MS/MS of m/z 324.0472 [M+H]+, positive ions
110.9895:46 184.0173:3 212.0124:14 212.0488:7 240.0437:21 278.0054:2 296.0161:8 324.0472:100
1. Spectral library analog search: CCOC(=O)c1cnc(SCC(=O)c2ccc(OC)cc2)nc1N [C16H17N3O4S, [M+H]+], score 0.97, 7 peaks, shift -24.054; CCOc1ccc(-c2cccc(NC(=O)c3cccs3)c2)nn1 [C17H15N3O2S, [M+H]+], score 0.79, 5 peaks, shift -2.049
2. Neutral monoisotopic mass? 323.0398
3. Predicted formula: C13H13N3O3S2
4. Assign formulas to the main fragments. 296.0161 C11H10N3O3S2+, 240.0437 C9H10N3O3S+, 212.0488 C8H10N3O2S+, 212.0124 C7H6N3O3S+, 110.9895 C5H3OS+
5. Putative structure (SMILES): CCOC(=O)c1cnc(SCC(=O)c2cccs2)nc1N
6. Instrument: Orbitrap ID-X
7. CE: 20% (normalized)
